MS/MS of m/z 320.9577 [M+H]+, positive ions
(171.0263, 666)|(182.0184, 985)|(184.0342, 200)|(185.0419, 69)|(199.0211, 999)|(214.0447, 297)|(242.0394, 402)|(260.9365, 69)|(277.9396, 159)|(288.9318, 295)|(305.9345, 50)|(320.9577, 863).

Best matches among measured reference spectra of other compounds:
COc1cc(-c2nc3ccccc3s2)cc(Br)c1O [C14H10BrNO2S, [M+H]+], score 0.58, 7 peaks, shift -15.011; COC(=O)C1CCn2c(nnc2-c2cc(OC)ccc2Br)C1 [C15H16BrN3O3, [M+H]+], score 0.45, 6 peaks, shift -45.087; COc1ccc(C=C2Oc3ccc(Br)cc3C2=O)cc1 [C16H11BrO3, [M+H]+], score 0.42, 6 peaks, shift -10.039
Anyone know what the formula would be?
C14H9BrO2S
Annotate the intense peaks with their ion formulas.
242.0394 C14H10O2S+, 199.0211 C12H7OS+, 182.0184 C12H6S+
Losses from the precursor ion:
Br (a bromine radical) to 242.0394
Unsaturation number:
10
Report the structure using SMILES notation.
COc1cc2ccccc2c(=O)c2cc(Br)sc12
What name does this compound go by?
2-Bromo-10-methoxy-1-thiabenzo[f]azulen-4-one
Instrument:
Orbitrap ID-X
Energy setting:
merged NCE 20/45/60
